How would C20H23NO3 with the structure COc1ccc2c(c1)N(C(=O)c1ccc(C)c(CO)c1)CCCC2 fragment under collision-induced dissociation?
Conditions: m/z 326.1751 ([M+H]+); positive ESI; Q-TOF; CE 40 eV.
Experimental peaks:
[77.0392  7 [C6H5+]; 91.0547  4 [C7H7+]; 103.0549  18 [C8H7+]; 105.0702  6 [C8H9+]; 121.0658  7 [C8H9O+]; 131.0496  25 [C9H7O+]; 135.0809  51 [C9H11O+]; 149.0600  100 [C9H9O2+]]
CCS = 182.5
